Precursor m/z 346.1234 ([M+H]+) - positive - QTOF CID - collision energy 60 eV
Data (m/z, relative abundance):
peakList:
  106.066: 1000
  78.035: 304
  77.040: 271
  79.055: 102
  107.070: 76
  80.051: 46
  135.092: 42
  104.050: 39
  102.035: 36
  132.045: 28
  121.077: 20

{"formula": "C17H19N3O3S", "fragments": "135.092 C8H11N2+, 106.066 C7H8N+, 80.051 C5H6N+, 78.035 C5H4N+, 77.040 C6H5+", "smiles": "C(c1noc2ccccc12)S(=O)(=O)N(CC)C(C)c1cccnc1"}
